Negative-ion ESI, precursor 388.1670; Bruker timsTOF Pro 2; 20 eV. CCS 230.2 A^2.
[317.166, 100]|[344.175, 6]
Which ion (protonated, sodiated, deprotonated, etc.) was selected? [M-H]-. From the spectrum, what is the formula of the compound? C23H23N3O3. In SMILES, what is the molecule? Cc1ccccc1-n1cc(C(=O)N2CCC(C(=O)O)(c3ccccc3)CC2)cn1.
